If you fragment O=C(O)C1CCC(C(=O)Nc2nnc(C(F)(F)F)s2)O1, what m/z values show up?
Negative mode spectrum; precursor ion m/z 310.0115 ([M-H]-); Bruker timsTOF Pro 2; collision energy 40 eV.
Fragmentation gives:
Peak m/z | 72.986 | 109.001 | 112.967 | 126.971 | 139.051 | 167.985 | 168.982 | 223.974
Abundance | 0.03 | 0.09 | 0.07 | 0.04 | 0.05 | 1.00 | 0.06 | 0.03
assignment | - | - | - | - | - | C3HF3N3S- | - | C5HF3N3O2S-
